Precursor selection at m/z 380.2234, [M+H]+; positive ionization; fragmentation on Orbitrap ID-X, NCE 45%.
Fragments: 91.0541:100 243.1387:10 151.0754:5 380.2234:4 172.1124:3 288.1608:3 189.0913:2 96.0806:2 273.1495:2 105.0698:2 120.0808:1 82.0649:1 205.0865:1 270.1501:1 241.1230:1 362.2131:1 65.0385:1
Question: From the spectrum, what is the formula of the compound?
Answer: C24H29NO3
Question: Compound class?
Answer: Benzylpiperidines
Question: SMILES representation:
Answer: O(C)c1cc2c(cc1OC)C(=O)C(CC1CCN(Cc3ccccc3)CC1)C2
Question: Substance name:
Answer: donepezil
